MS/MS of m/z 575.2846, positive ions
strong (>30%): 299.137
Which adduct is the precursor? [2M+Na]+. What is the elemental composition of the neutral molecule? C15H20N2O3. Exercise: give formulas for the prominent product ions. 299.137 C15H20N2NaO3+. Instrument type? Bruker timsTOF Pro 2. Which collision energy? 40 eV. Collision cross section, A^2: 229.1.
